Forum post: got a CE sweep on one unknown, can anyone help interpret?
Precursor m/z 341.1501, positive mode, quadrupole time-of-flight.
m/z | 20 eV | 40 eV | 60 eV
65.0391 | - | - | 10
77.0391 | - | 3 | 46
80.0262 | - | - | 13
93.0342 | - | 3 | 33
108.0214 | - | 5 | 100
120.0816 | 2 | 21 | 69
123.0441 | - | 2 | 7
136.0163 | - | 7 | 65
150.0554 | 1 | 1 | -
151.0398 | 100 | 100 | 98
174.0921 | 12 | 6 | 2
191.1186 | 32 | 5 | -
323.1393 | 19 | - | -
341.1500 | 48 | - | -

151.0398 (C8H7O3+) dominates at low energy and 108.0214 (C6H4O2+) at high energy.
Adduct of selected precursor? [M+H]+
Based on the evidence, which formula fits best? C19H20N2O4
Translate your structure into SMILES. O(C)c1cccc(C(=O)NC2CC(C)N(c3ccccc3)C2=O)c1O
